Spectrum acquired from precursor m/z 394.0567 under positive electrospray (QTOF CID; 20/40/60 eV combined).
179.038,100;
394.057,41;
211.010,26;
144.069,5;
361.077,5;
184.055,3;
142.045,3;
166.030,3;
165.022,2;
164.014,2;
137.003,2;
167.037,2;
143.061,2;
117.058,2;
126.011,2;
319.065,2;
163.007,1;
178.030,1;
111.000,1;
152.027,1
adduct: [M+H]+
neutral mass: 393.0485
formula: C16H16ClN5OS2
fragments: 184.055 C7H10N3OS+; 144.069 C9H8N2+
groups: amide, thioether, benzene ring, imidazole, aryl chloride
smiles: CC(=O)N(c1nnc(SCc2nc3cc(Cl)ccc3n2C)s1)C1CC1
